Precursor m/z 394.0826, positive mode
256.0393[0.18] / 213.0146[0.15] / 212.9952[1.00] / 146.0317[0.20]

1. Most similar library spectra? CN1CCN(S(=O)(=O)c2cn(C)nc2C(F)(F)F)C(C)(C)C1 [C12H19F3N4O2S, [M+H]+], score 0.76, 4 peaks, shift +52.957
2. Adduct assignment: [M+H]+
3. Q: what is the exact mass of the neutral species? 393.0770
4. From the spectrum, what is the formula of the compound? C15H15F4N3O3S
5. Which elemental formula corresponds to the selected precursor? C15H16F4N3O3S+
6. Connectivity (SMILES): Cn1cc(S(=O)(=O)N2CCOCC2c2ccc(F)cc2)c(C(F)(F)F)n1
7. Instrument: Bruker timsTOF Pro 2
8. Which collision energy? 40 eV
9. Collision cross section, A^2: 167.1
